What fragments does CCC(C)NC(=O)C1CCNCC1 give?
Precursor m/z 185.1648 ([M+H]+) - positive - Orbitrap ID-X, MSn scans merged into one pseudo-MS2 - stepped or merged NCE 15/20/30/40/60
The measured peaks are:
tall, over 30%	84.0806 [C5H10N+] 112.0755 [C6H10NO+] 185.1649 [C10H21N2O+]
medium, 5 to 30%	55.0541 [C4H7+] 56.0493 [C3H6N+] 94.0649 [C6H8N+]
short, up to 5%	42.0338 [C2H4N+] 57.0697 [C4H9+] 67.0540 [C5H7+] 68.0493 [C4H6N+] 74.0961 [C4H12N+] 95.0489 [C6H7O+] 111.0915 [C6H11N2+]
